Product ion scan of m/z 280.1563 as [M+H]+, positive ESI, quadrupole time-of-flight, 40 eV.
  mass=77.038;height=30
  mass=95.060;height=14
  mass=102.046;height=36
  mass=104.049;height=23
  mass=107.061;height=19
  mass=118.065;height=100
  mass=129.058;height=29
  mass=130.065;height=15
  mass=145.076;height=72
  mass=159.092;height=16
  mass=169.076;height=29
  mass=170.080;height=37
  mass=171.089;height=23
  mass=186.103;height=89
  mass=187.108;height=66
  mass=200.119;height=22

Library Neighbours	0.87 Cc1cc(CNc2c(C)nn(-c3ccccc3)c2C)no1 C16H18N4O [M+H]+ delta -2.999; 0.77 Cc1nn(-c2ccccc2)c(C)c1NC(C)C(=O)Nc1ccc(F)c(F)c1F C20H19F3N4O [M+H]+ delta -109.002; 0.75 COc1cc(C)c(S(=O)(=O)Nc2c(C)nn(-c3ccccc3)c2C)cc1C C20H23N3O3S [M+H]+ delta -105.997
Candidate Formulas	C13H18FN5O (-1.8 ppm), C16H17N5 (+2.2 ppm), C15H22ClN3 (-4.3 ppm), C8H21N7O2S (+4.6 ppm), C12H25NO4S (-5.0 ppm); 14 CHNOPSFCl formulas within 10 ppm
Formula	C16H17N5
Fragments	200.119 C12H14N3+, 186.103 C11H12N3+, 169.076 C11H9N2+, 107.061 C6H7N2+, 77.038 C6H5+
Diagnostic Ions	77.038 = phenyl
Smiles	Cc1nn(-c2ccccc2)c(C)c1NCc1ncccn1
